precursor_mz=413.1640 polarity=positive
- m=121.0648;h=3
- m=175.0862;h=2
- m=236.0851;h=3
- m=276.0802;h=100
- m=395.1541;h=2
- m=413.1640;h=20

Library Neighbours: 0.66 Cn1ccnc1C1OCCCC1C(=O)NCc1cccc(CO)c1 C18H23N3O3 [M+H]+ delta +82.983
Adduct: [M+H]+
Candidate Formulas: C13H25F5N4O3S (-0.1 ppm), C21H24N4O3S (-0.5 ppm), C15H29ClF4N2O2S (-1.7 ppm), C13H23ClF6N6 (-2.3 ppm), C11H25FN10O2S2 (-4.9 ppm); 79 CHNOPSFCl formulas within 5 ppm
Formula: C21H24N4O3S
Fragments: 276.0802 C13H14N3O2S+, 121.0648 C8H9O+
Diagnostic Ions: 121.0648 = methoxybenzyl
Smiles: CCOc1ccc(NC(=O)CSc2nnc(Cc3ccc(OC)cc3)n2C)cc1
Instrument: Orbitrap ID-X
Collision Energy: 30% (normalized)
